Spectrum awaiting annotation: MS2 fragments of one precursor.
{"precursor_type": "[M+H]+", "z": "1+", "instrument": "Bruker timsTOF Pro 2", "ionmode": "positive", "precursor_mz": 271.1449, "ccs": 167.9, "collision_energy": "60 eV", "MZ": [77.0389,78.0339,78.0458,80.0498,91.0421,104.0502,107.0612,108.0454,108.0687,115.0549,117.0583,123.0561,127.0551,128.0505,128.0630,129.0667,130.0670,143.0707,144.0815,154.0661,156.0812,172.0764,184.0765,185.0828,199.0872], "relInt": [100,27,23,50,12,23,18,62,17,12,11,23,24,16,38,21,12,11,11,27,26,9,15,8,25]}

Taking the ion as [M+H]+, the neutral mass is 271.1449 - 1.0073 = 270.1376 Da.
19 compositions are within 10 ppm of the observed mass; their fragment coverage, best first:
C16H18N2O2 +2.9 ppm, 98%
C9H15FN8O +8.7 ppm, 96%
C13H19FN2O3 -1.3 ppm, 66%
C11H19ClN6 +6.1 ppm, 63%
Fragment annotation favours C16H18N2O2, with a +2.9 ppm error and RDBE of 9.
Annotated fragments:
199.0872 C12H11N2O+, loss of C4H8O
156.0812 C11H10N+, loss of C5H9NO2
154.0661 C11H8N+, loss of C5H11NO2
123.0561 C6H7N2O+, loss of C10H12O
108.0454 C6H6NO+, loss of C10H13NO
107.0612 C6H7N2+, loss of C10H12O2
80.0498 C5H6N+, loss of C11H13NO2
78.0339 C5H4N+, loss of C11H15NO2
77.0389 C6H5+, loss of C10H14N2O2; phenyl
Substructures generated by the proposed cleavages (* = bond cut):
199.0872 *NCc1ccc(Oc2ccccc2)nc1
123.0561 *NCc1ccc(O*)nc1
108.0454 *Cc1ccc(O*)nc1
107.0612 *NCc1ccc(*)nc1
Taken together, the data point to CC(C)C(=O)NCc1ccc(Oc2ccccc2)nc1 (C16H18N2O2).
